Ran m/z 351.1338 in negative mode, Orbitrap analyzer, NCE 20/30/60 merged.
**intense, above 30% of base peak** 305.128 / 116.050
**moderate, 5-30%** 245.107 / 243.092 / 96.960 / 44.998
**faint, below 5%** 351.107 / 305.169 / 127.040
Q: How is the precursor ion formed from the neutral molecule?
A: [M+HCOO]-
Q: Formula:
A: C19H18N2O2
Q: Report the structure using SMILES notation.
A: OCC(O)C(c1c[nH]c2ccccc12)c1c[nH]c2ccccc12
Q: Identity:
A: Fusarindole B
